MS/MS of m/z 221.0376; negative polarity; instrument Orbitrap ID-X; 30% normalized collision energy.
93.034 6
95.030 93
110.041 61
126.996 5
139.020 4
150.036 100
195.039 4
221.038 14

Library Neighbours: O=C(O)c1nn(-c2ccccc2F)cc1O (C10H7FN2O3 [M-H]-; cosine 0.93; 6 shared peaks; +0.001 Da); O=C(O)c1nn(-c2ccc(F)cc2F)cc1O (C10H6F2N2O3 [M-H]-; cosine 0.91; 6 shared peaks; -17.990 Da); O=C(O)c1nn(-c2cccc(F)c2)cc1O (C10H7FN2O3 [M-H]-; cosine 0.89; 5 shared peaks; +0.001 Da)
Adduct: [M-H]-
Neutral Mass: 222.0441
Formula: C10H7FN2O3
Fragments: 95.030 C6H4F-
Groups: carboxylic acid; benzene ring; pyrazole; aryl fluoride
Name: 1-(4-fluorophenyl)-4-hydroxy-1H-pyrazole-3-carboxylic acid
Smiles: O=C(O)c1nn(-c2ccc(F)cc2)cc1O
